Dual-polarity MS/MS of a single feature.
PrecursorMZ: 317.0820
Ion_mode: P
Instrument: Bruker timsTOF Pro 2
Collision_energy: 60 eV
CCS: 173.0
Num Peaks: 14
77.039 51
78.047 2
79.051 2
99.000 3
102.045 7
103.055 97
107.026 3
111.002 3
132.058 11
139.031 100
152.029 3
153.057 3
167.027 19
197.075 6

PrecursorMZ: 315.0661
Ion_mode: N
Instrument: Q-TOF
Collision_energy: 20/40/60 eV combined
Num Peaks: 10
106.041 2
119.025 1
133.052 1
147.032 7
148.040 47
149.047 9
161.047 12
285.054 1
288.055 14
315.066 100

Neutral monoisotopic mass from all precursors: 316.0747 from 317.0820 as [M+H]+, 316.0734 from 315.0661 as [M-H]-.
Q: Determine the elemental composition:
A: C15H13ClN4O2
Q: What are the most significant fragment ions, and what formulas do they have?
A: from the [M+H]+ precursor, 152.029 C8H7ClN+; 111.002 C6H4Cl+; 103.055 C8H7+; 77.039 C6H5+
Q: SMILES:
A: c12c(C)noc1ncnc2NCc1cc(Cl)cc2c1OCC2
Q: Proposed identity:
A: N-[(5-chloro-2,3-dihydro-1-benzofuran-7-yl)methyl]-3-methyl-[1,2]oxazolo[5,4-d]pyrimidin-4-amine
